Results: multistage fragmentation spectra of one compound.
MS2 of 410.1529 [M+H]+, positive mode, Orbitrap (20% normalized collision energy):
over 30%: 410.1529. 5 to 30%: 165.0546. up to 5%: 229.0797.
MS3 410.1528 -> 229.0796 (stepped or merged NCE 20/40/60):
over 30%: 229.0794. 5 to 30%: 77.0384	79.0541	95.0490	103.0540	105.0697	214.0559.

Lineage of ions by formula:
C22H24N3O3S+ -(C9H11NO3)-> C13H13N2S+
- Which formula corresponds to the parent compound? C22H23N3O3S
- Suggested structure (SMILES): COc1cccc(C(=O)Nc2c3c(nn2-c2cc(C)cc(C)c2)CSC3)c1OC
